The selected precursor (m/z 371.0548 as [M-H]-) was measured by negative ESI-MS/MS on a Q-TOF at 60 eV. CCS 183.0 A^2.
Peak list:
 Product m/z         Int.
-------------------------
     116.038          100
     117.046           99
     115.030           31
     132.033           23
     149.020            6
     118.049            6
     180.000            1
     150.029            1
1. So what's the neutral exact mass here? 372.0616
2. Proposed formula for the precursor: C13H10F3N6O2S-
3. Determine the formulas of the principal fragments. 117.046 C7H5N2-, 115.030 C7H3N2-
4. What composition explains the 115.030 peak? C7H3N2-
5. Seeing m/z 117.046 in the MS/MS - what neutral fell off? C6H5F3N4O2S
6. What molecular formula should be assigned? C13H11F3N6O2S
7. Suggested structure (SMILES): S(=O)(=O)(c1c[nH]c2ncccc12)N1CCn2c(nnc2C(F)(F)F)C1
